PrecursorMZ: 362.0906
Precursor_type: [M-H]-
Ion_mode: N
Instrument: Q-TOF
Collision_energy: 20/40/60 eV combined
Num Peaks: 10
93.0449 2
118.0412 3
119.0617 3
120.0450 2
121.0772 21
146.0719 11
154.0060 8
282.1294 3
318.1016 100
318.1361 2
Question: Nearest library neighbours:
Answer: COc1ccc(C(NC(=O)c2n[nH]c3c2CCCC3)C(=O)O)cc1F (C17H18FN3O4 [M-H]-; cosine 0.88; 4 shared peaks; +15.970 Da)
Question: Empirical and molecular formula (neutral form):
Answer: C17H18ClN3O4
Question: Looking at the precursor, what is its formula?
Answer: C17H17ClN3O4-
Question: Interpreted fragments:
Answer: 318.1016 C16H17ClN3O2-, 146.0719 C8H8N3-, 121.0772 C7H9N2-
Question: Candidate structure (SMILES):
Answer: COc1ccc(C(NC(=O)c2cnn3c2CCCC3)C(=O)O)cc1Cl
